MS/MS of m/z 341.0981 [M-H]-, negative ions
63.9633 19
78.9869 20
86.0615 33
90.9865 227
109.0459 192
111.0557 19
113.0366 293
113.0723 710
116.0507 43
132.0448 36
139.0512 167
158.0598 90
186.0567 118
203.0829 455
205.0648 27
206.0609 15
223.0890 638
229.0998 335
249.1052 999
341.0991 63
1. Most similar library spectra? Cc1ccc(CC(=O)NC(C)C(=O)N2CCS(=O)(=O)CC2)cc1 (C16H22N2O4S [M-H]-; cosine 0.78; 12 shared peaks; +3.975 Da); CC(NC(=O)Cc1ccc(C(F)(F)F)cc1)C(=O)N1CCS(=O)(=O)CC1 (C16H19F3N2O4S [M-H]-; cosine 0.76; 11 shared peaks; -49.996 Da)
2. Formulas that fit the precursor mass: C13H13F3N6O2 (+0.5 ppm), C15H19FN2O4S (+1.2 ppm), C14H22F3O2PS (+6.9 ppm), C23H18OS (-7.2 ppm), C12H19N6O2PS (+7.6 ppm); 85 CHNOPSFCl formulas within 10 ppm
3. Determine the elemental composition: C15H19FN2O4S
4. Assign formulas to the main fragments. 249.1052 C13H14FN2O2-; 223.0890 C11H12FN2O2-; 203.0829 C11H11N2O2-; 113.0723 C5H9N2O-; 90.9865 C2H3O2S-
5. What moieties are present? amide; sulfone; benzene ring; aryl fluoride
6. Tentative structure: CC(NC(=O)Cc1ccccc1F)C(=O)N1CCS(=O)(=O)CC1
7. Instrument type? Bruker timsTOF Pro 2
8. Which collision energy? stepped 20/40/60 eV
9. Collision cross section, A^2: 173.1
